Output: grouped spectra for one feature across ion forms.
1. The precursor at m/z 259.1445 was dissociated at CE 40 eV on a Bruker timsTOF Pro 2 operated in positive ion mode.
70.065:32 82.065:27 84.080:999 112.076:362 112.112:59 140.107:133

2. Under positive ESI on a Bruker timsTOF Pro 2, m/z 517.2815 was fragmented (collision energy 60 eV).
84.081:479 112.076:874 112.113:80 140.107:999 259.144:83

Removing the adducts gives 258.1372 from 259.1445 as [M+H]+; 258.1371 from 517.2815 as [2M+H]+.
Q: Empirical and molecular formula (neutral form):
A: C15H18N2O2
Q: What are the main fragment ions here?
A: from the [M+H]+ precursor, 140.107 C8H14NO+, 112.112 C7H14N+, 112.076 C6H10NO+, 84.080 C5H10N+, 70.065 C4H8N+
Q: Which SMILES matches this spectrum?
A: N#Cc1cccc(OCCCN2CCCCC2=O)c1
Q: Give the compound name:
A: 3-[3-(2-oxopiperidin-1-yl)propoxy]benzonitrile
